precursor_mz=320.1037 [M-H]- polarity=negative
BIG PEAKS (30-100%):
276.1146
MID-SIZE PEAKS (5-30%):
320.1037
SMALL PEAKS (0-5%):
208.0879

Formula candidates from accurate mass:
C18H15N3O3 (-1.1 ppm), C12H20ClF4NO2 (-2.8 ppm), C12H20ClN3O5 (+5.7 ppm); 53 CHNOPSFCl formulas within 10 ppm
What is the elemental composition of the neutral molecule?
C18H15N3O3
What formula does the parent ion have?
C18H14N3O3-
Which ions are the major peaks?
276.1146 C17H14N3O-
functional_groups:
carboxylic acid, amide, benzene ring, imidazole
Report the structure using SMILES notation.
O=C(O)C1(C(=O)Nc2cccc(-c3nc4ccccc4[nH]3)c2)CC1
Can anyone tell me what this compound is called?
1-{[3-(1H-1,3-benzodiazol-2-yl)phenyl]carbamoyl}cyclopropane-1-carboxylic acid
Instrument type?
Bruker timsTOF Pro 2
Collision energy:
20 eV
CCS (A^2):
184.5
